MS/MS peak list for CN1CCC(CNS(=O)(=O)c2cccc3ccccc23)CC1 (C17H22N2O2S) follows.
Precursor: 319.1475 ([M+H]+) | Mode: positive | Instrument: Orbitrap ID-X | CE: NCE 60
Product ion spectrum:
58.0650 112
69.0697 68
70.0649 76
83.0727 90
98.0963 69
112.1119 999
145.0647 164
155.0602 222
